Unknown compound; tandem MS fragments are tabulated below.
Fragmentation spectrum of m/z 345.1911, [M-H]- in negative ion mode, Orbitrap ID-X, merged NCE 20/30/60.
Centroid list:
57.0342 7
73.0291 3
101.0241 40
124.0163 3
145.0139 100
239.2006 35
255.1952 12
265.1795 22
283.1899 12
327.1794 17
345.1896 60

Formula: C17H30O7
Name: (3S,4S)-3-hydroxytetradecane-1,3,4-tricarboxylic acid
Smiles: CCCCCCCCCCC(C(=O)O)C(O)(CCC(=O)O)C(=O)O
Reported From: Artemisia granatensis
